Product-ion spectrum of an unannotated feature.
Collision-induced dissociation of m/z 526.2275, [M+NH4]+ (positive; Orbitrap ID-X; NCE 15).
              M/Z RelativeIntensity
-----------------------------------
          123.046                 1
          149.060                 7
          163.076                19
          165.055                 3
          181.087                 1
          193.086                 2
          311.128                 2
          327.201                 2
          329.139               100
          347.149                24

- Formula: C25H32O11
- To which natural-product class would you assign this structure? Shikimates and Phenylpropanoids > Diarylheptanoids
- Best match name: Hirsutanonol5-O-glucoside
- Top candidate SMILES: O=C(CCc1ccc(O)c(O)c1)CC(CCc1ccc(O)c(O)c1)OC1OC(CO)C(O)C(O)C1O
